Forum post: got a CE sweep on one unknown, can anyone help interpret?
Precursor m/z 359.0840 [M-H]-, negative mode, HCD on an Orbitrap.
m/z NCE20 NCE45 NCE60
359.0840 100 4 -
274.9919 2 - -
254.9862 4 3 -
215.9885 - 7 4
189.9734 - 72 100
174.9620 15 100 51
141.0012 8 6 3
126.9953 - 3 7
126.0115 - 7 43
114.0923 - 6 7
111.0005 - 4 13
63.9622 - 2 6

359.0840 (C15H20ClN2O4S-) dominates at low energy and 189.9734 (C6H5ClNO2S-) at high energy.
What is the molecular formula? C15H21ClN2O4S. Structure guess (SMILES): CC(NS(=O)(=O)c1ccc(Cl)cc1)C(=O)NCC1(O)CCCC1.
